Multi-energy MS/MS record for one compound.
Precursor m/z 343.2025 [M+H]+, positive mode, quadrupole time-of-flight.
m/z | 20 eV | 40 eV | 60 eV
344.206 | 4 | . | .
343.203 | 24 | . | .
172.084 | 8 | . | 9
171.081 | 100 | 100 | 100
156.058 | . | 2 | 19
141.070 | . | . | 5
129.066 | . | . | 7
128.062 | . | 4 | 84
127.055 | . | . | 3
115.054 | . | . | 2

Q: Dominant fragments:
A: 171.081 C12H11O+, 156.058 C11H8O+, 128.062 C10H8+
Q: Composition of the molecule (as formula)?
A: C20H26N2O3
Q: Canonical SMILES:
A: CNC(=O)CC1(O)CCCN(Cc2ccc3cc(OC)ccc3c2)C1
